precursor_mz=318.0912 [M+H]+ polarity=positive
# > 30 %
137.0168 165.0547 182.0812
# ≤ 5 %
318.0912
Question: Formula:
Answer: C15H15N3O3S
Question: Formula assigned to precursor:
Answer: C15H16N3O3S+
Question: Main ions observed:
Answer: 182.0812 C9H12NO3+; 165.0547 C9H9O3+; 137.0168 C6H5N2S+
Question: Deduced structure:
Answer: COc1cccc(OC)c1C(=O)NC(=S)Nc1cccnc1
Question: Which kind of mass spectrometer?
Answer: Orbitrap ID-X
Question: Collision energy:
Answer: NCE 20%
